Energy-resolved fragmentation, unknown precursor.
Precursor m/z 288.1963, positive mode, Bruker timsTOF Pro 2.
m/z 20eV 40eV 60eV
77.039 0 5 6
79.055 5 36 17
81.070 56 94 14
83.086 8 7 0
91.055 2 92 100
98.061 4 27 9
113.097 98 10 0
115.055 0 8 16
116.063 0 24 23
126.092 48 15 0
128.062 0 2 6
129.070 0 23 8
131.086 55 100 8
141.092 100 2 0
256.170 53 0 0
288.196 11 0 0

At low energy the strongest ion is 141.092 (C8H13O2+), but at high energy 91.055 (C7H7+) outgrows it.
{"adduct": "[M+H]+", "fragments": "256.170 C17H22NO+; 141.092 C8H13O2+; 131.086 C10H11+; 129.070 C10H9+; 126.092 C7H12NO+; 116.063 C9H8+; 115.055 C9H7+; 113.097 C7H13O+", "formula": "C18H25NO2", "smiles": "COCCC1(C(=O)NCC2CC2c2ccccc2)CCC1"}
